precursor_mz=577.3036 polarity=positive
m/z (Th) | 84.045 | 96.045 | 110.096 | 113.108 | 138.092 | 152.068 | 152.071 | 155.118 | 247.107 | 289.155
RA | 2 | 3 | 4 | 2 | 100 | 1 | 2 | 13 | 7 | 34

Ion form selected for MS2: [2M+H]+
Monoisotopic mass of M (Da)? 288.1474
Determine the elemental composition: C16H20N2O3
What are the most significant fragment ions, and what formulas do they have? 289.155 C16H21N2O3+; 247.107 C13H15N2O3+; 155.118 C8H15N2O+; 138.092 C8H12NO+; 110.096 C7H12N+; 96.045 C5H6NO+
Degree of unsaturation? 8
Functional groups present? amide, lactam, phenol, benzene ring
SMILES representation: CC1CC1N1CC(NC(=O)Cc2ccccc2O)CC1=O
Instrument: Bruker timsTOF Pro 2
Energy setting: 40 eV
CCS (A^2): 231.7
